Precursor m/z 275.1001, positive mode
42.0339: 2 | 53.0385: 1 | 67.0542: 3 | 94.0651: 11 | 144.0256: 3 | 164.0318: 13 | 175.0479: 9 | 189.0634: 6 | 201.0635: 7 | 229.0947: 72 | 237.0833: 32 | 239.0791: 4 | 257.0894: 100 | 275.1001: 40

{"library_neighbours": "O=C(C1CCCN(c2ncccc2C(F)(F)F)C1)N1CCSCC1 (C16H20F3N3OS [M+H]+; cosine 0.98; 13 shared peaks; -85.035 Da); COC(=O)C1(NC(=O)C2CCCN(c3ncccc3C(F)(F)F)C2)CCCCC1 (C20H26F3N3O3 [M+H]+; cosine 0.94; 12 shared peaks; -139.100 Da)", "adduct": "[M+H]+", "formula": "C12H13F3N2O2", "neutral_losses": "H2O (water) to 257.0894; CH2O2 (formic acid (or H2O + CO)) to 229.0947", "rdbe": "6", "smiles": "O=C(O)C1CCCN(c2ncccc2C(F)(F)F)C1", "instrument": "Orbitrap ID-X", "collision_energy": "30% (normalized)"}
